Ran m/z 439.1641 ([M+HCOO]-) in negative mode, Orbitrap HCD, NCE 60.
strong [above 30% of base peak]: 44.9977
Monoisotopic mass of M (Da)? 394.1659. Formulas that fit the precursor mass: C20H27ClN2O4 (-0.1 ppm), C11H29ClFN6O4P (-0.4 ppm), C13H27ClN8O2S (-1.8 ppm); 56 CHNOPSFCl formulas within 5 ppm. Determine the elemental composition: C20H27ClN2O4. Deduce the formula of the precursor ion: C21H28ClN2O6-. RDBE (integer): 8. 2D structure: N1(C(=O)C(O)(CC)c2cccc(Cl)c2)CCC(C(=O)N2CCOCC2)CC1.
